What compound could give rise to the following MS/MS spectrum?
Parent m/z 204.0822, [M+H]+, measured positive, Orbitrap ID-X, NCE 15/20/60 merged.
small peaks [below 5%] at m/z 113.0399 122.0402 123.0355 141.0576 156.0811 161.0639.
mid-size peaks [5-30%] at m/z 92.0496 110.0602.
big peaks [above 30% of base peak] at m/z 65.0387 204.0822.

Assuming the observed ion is [M+H]+, M is 204.0822 - 1.0073 = 203.0749 Da.
Mass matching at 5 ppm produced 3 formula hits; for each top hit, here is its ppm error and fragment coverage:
C4H12ClF2N5 0.0 ppm, 59%
C12H10FNO +1.4 ppm, 98%
C9H11F2NO2 -4.2 ppm, 89%
Best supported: C12H10FNO, mass error +1.4 ppm, RDBE 8.
Fragment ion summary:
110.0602 C6H8NO+, loss of C6H3F
92.0496 C6H6N+, loss of C6H5FO
Bond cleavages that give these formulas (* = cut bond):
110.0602 *n1cc(C)ccc1=O
So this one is Fluorofenidone, C12H10FNO, with SMILES Cc1ccc(=O)n(-c2cccc(F)c2)c1.
Class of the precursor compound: Hydropyridines
